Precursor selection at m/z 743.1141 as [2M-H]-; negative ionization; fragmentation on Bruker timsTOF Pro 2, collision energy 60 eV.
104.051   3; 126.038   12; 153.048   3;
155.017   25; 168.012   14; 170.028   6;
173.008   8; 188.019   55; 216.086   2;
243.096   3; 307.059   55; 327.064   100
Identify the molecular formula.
C15H17FN2O4S2
Annotate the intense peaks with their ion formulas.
327.064 C14H16FN2O2S2-; 188.019 C7H7FNO2S-; 168.012 C7H6NO2S-; 155.017 C7H7O2S-; 126.038 C6H8NS-
Assigned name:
3-{[2-(2,4-dimethyl-1,3-thiazol-5-yl)ethyl]sulfamoyl}-2-fluoro-5-methylbenzoic acid
Give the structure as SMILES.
Cc1cc(C(=O)O)c(F)c(S(=O)(=O)NCCc2sc(C)nc2C)c1
